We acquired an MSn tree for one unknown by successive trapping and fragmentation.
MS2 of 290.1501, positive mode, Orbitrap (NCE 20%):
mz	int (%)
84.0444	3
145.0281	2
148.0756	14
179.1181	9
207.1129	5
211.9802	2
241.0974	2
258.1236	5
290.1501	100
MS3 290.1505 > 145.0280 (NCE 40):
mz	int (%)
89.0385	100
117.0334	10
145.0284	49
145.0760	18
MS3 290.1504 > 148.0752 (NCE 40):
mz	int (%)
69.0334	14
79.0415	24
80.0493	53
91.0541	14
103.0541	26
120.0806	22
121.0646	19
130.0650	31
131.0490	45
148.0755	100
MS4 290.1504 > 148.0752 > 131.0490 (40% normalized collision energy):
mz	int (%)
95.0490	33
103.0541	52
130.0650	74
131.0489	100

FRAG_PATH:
C15H20N3O3+ -(C6H10N2O2)-> C9H10NO+ -(H3N)-> C9H7O+
Precursor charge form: [M+H]+. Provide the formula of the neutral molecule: C15H19N3O3. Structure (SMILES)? CN(C(=O)C1CCC(=O)N1)C1CCOC1c1cccnc1.
